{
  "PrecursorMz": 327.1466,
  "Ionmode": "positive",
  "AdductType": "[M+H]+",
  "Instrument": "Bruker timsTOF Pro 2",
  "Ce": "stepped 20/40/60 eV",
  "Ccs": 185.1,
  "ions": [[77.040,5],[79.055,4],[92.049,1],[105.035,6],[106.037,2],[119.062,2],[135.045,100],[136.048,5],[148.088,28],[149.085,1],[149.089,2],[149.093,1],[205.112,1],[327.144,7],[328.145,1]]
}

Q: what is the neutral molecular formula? C17H18N4O3
Translate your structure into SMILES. O=C(CN1CCc2cncnc2C1)NCc1ccc2c(c1)OCO2
Compound: N-[(1,3-dioxaindan-5-yl)methyl]-2-{5H,6H,7H,8H-pyrido[3,4-d]pyrimidin-7-yl}acetamide
